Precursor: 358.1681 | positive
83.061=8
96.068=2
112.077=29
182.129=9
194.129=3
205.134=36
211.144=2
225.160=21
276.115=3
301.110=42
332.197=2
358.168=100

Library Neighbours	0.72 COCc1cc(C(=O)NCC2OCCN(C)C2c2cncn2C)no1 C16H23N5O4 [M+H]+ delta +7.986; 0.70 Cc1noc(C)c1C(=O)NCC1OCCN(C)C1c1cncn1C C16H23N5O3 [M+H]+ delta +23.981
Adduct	[M+H]+
Formula	C18H20FN5O2
Precursor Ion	C18H21FN5O2+
Fragments	301.110 C15H14FN4O2+; 182.129 C9H16N3O+; 112.077 C6H10NO+
Smiles	CN1CCOC(CNC(=O)c2ccc(F)c(C#N)c2)C1c1cncn1C
Instrument	Bruker timsTOF Pro 2
Collision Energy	20 eV
Ccs	187.7
